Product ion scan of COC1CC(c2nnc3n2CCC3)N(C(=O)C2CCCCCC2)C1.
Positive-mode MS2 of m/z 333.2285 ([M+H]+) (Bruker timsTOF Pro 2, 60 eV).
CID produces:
68.0496 | 0.06 C4H6N+
82.0401 | 0.08 C3H4N3+
97.1013 | 0.05 C7H13+
100.0762 | 0.16 C5H10NO+
110.0715 | 1.00 C5H8N3+
Collision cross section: 185.5
